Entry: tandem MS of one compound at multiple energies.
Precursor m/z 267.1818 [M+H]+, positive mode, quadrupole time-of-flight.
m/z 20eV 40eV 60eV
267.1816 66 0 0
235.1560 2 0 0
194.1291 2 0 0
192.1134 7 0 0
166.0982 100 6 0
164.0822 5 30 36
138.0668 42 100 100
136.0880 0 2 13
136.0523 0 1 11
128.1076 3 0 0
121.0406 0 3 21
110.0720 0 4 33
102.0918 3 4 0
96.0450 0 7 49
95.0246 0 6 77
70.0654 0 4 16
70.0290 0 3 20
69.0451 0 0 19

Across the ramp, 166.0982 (C8H12N3O+) is the base peak at the low end and 138.0668 (C6H8N3O+) at the high end.
Neutral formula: C13H22N4O2. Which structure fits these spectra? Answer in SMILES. n1c(OCC)ccnc1N1CCN(CCOC)CC1.
